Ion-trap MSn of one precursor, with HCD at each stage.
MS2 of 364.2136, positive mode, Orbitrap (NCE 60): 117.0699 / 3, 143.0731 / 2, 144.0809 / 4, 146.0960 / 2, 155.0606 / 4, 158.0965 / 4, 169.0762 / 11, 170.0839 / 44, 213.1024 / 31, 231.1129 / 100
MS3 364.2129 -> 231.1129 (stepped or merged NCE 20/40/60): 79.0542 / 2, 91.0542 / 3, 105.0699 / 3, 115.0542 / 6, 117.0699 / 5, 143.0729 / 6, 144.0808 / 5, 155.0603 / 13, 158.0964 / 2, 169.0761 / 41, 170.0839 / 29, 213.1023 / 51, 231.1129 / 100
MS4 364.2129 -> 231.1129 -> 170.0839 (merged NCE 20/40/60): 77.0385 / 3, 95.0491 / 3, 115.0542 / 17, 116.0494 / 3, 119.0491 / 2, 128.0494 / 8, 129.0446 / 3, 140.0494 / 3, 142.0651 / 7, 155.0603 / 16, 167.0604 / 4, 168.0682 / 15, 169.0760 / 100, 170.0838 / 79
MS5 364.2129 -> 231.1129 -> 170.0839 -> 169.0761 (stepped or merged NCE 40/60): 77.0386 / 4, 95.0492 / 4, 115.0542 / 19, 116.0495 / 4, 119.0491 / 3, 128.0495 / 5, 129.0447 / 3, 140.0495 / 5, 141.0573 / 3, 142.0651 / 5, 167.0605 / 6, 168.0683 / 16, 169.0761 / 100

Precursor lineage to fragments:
C21H26N5O+ -(C10H13)-> C11H13N5O+ -(H3N3O)-> C11H10N2+ -(H)-> C11H9N2+
adduct: [M+H]+
formula: C21H25N5O
smiles: Cc1cc(C)cc(-n2nc(C(=O)N3CCCCC3c3cn[nH]c3)cc2C)c1
name: 1-[1-(3,5-dimethylphenyl)-5-methyl-1H-pyrazole-3-carbonyl]-2-(1H-pyrazol-4-yl)piperidine
